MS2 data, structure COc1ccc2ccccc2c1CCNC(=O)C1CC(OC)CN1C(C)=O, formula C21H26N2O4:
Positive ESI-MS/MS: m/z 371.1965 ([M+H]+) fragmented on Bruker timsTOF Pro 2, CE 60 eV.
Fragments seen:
mz = [68.050, 100.076, 153.070, 154.078, 155.086, 169.066, 170.074, 185.097]
intensity = [59, 100, 7, 4, 5, 3, 8, 4]
ion = ["C4H6N+", "C5H10NO+", "C12H9+", "C12H10+", "C12H11+", "C12H9O+", "C12H10O+", "C13H13O+"]
Ion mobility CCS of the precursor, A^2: 183.0
